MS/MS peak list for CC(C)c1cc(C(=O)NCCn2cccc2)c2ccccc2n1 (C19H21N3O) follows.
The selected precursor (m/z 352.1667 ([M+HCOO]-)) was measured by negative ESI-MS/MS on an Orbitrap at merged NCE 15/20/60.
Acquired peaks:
1) 44.9976 = 188
2) 66.0343 = 233 "C4H4N-"
3) 170.0965 = 478
4) 306.1610 = 1000 "C19H20N3O-"
